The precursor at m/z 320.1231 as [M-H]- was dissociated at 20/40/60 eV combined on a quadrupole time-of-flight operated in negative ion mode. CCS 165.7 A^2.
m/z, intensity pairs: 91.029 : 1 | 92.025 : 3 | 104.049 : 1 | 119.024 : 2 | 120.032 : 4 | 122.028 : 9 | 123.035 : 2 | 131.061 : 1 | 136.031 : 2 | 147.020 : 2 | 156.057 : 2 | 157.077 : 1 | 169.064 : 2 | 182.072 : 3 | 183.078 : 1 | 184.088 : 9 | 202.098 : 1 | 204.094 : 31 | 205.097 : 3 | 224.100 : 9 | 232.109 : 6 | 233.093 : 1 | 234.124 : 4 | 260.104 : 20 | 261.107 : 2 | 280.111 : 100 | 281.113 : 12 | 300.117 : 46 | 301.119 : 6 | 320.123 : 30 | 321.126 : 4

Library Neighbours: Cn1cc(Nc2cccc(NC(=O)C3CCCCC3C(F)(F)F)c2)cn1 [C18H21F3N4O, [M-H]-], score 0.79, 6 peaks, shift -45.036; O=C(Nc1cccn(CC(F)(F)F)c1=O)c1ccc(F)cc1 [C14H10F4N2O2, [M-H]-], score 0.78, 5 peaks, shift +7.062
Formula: C13H18F3N3O3
Smiles: FC(F)(F)Cn1ccnc1CN1CCCC1(COC)C(=O)O
